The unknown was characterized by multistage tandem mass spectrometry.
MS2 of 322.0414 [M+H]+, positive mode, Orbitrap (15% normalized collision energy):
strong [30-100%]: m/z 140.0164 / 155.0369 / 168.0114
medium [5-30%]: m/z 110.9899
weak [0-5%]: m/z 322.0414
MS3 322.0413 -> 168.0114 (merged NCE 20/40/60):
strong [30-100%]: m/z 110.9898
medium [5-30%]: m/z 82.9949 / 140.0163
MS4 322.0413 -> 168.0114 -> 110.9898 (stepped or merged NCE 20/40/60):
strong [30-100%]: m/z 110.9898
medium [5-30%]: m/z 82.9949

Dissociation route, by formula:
C14H13ClN3O2S+ -(C7H7ClN2)-> C7H6NO2S+ -(C2H3NO)-> C5H3OS+
Question: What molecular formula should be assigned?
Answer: C14H12ClN3O2S
Question: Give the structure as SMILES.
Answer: O=C(CNC(=O)c1cccs1)NN=Cc1cccc(Cl)c1
